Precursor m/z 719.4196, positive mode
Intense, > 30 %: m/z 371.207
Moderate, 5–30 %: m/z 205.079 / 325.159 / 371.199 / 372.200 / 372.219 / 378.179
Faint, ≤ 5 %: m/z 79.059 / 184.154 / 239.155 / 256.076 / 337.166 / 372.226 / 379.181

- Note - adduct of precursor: [2M+Na]+
- Determine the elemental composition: C18H28N4O3
- Best-matching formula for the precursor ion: C36H56N8NaO6+
- Give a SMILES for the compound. CCOC(=O)c1c[nH]n(C2CCN(C(=O)C3CCCCC3)CC2)c1=N
- Instrument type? Bruker timsTOF Pro 2
- Which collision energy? 60 eV
- Collision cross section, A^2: 272.6
